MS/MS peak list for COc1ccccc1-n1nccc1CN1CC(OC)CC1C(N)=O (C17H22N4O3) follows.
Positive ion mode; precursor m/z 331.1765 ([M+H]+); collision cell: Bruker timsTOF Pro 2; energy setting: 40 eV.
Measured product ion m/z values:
187.087 100
159.092 30
160.076 15
146.061 11
132.081 10
120.045 8
133.053 8
172.064 7
118.065 7
142.066 6
117.059 6
115.055 5
134.060 4
144.069 3
